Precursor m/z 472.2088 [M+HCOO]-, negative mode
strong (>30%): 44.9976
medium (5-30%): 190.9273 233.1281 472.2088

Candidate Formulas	C23H29N3O5 (-0.3 ppm), C19H25F4N7 (-0.4 ppm), C13H27F2N9O5 (+0.6 ppm), C15H33N5O7S (+1.2 ppm), C18H30ClN7O3 (+1.7 ppm); 47 CHNOPSFCl formulas within 5 ppm
Formula	C23H29N3O5
Precursor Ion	C24H30N3O7-
Rdbe	11
Smiles	CCOc1ccc(N2CC(CNC(=O)NCc3ccc(OC)c(OC)c3)CC2=O)cc1
Instrument	Orbitrap ID-X
Collision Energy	NCE 15
